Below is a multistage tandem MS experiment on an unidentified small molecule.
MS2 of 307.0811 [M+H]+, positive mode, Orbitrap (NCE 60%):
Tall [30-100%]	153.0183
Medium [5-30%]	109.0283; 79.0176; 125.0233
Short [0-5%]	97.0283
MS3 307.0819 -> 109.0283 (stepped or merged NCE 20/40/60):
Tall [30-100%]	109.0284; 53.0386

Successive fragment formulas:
C15H15O7+ -(C9H10O5)-> C6H5O2+
What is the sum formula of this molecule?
C15H14O7
Common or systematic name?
Ethyl 5-)2-oxo-2-(2,3,4-trihydroxyphenyl)ethyl(furan-2-carboxylate
Deduced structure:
CCOC(=O)c1ccc(CC(=O)c2ccc(O)c(O)c2O)o1
